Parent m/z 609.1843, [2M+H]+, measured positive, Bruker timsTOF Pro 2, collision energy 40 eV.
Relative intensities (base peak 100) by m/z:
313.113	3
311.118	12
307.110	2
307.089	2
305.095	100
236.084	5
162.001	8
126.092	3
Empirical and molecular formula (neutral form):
C15H16N2O3S
Write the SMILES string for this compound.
c1(C(=O)N2CCC(CC(=O)O)CC2)ccc2ncsc2c1
Common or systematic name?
2-[1-(1,3-benzothiazole-6-carbonyl)piperidin-4-yl]acetic acid
